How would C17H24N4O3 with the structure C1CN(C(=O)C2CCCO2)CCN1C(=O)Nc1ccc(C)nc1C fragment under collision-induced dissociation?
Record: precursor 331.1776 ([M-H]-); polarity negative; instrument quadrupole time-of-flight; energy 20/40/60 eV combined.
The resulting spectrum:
tall | 183.1142 [C9H15N2O2-] 331.1780 [C17H23N4O3-]
medium | 114.0564 [C5H8NO2-] 153.1035 [C8H13N2O-] 155.0823 [C7H11N2O2-]
short | 84.0453 [C4H6NO-] 141.0668 [C6H9N2O2-]
Ion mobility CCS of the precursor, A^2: 189.5
